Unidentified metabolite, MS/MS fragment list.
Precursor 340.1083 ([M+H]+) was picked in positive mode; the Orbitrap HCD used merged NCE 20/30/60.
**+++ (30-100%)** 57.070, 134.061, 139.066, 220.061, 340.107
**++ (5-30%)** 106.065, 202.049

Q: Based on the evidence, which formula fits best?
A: C18H14FN3O3
Q: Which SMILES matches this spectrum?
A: Cn1c(=O)c(C(=O)NN=Cc2cccc(F)c2)c(O)c2ccccc21
